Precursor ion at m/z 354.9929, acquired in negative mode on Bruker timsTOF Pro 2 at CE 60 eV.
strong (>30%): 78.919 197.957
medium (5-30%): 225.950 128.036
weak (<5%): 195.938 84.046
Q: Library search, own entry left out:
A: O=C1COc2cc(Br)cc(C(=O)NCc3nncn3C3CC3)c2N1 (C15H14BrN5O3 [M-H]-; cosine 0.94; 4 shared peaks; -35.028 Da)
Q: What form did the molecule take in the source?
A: [M-H]-
Q: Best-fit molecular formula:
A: C13H13BrN2O5
Q: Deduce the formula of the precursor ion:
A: C13H12BrN2O5-
Q: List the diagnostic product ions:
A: 78.919 = bromide
Q: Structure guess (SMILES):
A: O=C(O)CNC(=O)CCN1C(=O)COc2cc(Br)ccc21
